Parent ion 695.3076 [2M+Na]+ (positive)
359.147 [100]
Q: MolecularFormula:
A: C19H20N4O2
Q: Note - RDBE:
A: 12
Q: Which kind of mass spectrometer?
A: Bruker timsTOF Pro 2
Q: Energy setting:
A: 20/40/60 eV combined
Q: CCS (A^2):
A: 257.3
